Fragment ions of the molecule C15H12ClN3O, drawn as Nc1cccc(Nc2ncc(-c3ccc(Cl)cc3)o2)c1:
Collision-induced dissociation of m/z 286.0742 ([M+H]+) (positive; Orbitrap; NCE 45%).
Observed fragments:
**abundant (above 30% of base peak)** 92.0496 [C6H6N+]	110.0602	117.0575 [C8H7N+]	125.0155 [C7H6Cl+]	135.0555	152.0264 [C8H7ClN+]
**less abundant (5-30%)** 107.0606 [C6H7N2+]	108.0684 [C6H8N2+]	116.0497 [C8H6N+]	146.0716 [C8H8N3+]	147.0793	150.0108 [C8H5ClN+]	208.1001 [C14H12N2+]	241.0535 [C14H10ClN2+]	243.0690 [C14H12ClN2+]	286.0751 [C15H13ClN3O+]
